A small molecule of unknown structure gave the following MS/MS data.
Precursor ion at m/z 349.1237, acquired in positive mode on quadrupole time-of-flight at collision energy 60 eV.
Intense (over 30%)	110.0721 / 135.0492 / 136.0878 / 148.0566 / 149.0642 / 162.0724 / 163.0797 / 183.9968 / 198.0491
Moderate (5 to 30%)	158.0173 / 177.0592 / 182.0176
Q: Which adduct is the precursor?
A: [M+H]+
Q: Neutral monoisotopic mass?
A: 348.1153
Q: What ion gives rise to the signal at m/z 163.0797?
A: C10H10FN+
Q: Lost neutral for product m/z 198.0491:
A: C7H9N3O
Q: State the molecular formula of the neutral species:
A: C17H18ClFN4O
Q: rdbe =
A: 10
Q: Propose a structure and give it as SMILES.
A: Cc1nc2n(n1)CC(C(=O)N1CCCc3cc(Cl)cc(F)c31)CC2
